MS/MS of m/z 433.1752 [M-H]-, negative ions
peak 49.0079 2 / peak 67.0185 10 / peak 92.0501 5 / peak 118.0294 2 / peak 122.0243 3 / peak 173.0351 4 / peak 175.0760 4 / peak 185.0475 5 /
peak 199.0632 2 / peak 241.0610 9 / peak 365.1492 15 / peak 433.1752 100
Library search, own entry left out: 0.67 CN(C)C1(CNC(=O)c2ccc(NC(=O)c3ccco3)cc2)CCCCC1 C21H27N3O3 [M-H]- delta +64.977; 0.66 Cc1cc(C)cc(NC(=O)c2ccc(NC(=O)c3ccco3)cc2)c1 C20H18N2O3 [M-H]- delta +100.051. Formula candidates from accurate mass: C18H37ClFO4PS (+0.5 ppm), C15H36Cl2N6S2 (+1.1 ppm), C25H26N2O5 (-3.9 ppm), C16H28FN6O5P (-4.2 ppm); 90 CHNOPSFCl formulas within 5 ppm. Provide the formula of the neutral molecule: C25H26N2O5. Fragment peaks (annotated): 365.1492 C21H21N2O4-, 241.0610 C13H9N2O3-, 67.0185 C4H3O-. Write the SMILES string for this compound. C1CC(CNC(=O)c2ccc(NC(=O)c3ccco3)cc2)(c2ccc(OC)cc2)CCO1. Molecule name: JW 55. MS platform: Orbitrap ID-X. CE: merged NCE 20/45/60.
